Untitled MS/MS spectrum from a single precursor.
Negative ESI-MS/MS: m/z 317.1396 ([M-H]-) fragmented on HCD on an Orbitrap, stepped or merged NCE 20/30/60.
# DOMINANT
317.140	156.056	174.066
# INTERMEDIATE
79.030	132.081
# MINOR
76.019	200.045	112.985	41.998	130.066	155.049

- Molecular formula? C19H18N4O
- What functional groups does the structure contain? amide; benzene ring; pyridine; pyrimidine
- Top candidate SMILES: Cc1ccc(CNC(=O)c2ccc(-c3cncnc3)nc2)cc1C
- So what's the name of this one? N-[(3,4-DIMETHYLPHENYL)METHYL]-6-(PYRIMIDIN-5-YL)PYRIDINE-3-CARBOXAMIDE
